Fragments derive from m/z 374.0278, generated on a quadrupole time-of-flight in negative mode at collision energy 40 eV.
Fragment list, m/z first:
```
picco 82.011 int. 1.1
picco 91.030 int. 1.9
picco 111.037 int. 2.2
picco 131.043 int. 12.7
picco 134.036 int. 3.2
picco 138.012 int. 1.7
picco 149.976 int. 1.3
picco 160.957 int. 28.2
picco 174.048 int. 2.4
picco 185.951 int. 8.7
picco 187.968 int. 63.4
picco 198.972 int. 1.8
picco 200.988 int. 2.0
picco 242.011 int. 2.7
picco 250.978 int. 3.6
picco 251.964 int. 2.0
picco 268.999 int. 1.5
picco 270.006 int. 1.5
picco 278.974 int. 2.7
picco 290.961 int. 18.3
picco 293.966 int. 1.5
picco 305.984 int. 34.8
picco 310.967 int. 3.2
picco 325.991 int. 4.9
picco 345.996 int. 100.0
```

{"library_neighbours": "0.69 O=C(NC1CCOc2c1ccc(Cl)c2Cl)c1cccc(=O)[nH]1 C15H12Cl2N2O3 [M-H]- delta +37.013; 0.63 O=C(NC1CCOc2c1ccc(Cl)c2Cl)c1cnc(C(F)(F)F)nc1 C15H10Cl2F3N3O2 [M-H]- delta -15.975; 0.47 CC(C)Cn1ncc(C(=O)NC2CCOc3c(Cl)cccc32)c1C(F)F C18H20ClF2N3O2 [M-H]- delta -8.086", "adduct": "[M-H]-", "formula": "C15H13Cl2F2N3O2", "precursor_ion": "C15H12Cl2F2N3O2-", "name": "N-(7,8-dichloro-3,4-dihydro-2H-1-benzopyran-4-yl)-5-(difluoromethyl)-1-methyl-1H-pyrazole-4-carboxamide", "smiles": "Cn1ncc(C(=O)NC2CCOc3c2ccc(Cl)c3Cl)c1C(F)F"}
